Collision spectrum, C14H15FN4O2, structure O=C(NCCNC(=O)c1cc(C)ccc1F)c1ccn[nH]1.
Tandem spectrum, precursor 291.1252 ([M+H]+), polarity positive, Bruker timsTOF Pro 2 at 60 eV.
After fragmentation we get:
83.030 (59) | 94.040 (15) C4H4N3+ | 109.046 (100) C7H6F+ | 137.040 (68) C8H6FO+
